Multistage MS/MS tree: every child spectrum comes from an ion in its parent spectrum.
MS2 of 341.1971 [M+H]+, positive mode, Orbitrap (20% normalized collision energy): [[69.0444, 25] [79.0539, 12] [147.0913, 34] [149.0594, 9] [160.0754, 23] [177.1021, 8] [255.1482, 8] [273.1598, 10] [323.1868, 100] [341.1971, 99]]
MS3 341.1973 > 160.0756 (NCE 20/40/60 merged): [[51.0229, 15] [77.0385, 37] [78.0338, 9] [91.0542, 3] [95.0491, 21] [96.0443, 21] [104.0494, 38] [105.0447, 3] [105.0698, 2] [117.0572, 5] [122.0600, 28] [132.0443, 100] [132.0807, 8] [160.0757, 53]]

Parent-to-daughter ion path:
C19H25N4O2+ -(C9H15N3O)-> C10H10NO+
What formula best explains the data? C19H24N4O2. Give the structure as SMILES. O=C(NC1CC(Cn2cccn2)CC1O)c1ccc(C2CCC2)nc1.
